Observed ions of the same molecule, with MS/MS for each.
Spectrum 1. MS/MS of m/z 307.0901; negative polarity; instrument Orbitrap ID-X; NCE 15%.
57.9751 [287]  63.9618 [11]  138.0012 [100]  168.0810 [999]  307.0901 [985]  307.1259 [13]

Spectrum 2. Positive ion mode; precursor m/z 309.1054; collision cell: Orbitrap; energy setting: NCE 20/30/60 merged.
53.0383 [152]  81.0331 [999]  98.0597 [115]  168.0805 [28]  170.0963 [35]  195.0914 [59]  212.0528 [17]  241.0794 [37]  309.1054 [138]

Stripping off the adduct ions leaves 308.0974 from 307.0901 as [M-H]-; 308.0981 from 309.1054 as [M+H]+.
Formula	C18H16N2OS
Fragments	from the [M-H]- precursor, 168.0810 C12H10N-; 138.0012 C6H4NOS-; 57.9751 CNS-
Smiles	S=C(NCc1ccco1)Nc1ccc(-c2ccccc2)cc1
